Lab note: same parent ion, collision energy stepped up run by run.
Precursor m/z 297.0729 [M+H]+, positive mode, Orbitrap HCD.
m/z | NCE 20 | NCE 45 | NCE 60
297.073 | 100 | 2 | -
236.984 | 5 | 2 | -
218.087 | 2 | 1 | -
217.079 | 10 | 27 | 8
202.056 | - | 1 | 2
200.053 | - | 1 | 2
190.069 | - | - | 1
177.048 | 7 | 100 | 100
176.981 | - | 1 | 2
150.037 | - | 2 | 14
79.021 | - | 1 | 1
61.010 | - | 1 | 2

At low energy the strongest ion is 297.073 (C13H17N2O2S2+), but at high energy 177.048 (C9H9N2S+) outgrows it.
Assign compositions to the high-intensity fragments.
217.079 C12H13N2S+; 177.048 C9H9N2S+; 150.037 C8H8NS+
What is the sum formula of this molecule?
C13H16N2O2S2
Write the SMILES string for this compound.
Cc1cccc2nc(N3CCC(S(C)(=O)=O)C3)sc12
